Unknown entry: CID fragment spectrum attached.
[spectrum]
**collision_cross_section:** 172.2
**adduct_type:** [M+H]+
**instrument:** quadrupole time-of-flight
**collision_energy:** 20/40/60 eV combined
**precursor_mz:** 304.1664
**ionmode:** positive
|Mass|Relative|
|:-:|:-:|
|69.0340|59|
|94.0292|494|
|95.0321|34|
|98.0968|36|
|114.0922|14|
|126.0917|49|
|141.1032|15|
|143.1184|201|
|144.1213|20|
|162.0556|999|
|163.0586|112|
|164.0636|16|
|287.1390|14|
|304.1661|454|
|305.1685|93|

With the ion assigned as [M+H]+, the free molecule has mass 304.1664 - 1.0073 = 303.1591.
20 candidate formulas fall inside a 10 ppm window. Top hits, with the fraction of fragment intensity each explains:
C9H21N9OS +0.5 ppm, 87%
C16H21N3O3 +2.7 ppm, 87%
C11H22ClN7O +5.6 ppm, 87%
Candidate C16H21N3O3 preferred (+2.7 ppm, RDBE 8); candidates such as C9H21N9OS achieve the same coverage only with more heteroatom kinds.
So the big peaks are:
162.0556 C9H8NO2+, loss of C7H14N2O
143.1184 C7H15N2O+, loss of C9H7NO2
126.0917 C7H12NO+, loss of C9H10N2O2
94.0292 C5H4NO+, loss of C11H18N2O2
69.0340 C4H5O+, loss of C12H17N3O2
Suggested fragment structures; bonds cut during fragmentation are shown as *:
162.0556 *Cc1nc(-c2ccco2)oc1C
143.1184 *N1CC(C(N)=O)CCC1C
94.0292 *Cc1nc(*)oc1C
69.0340 *c1ccco1
ID: Cc1oc(-c2ccco2)nc1CN1CC(C(N)=O)CCC1C  FORMULA: C16H21N3O3
Some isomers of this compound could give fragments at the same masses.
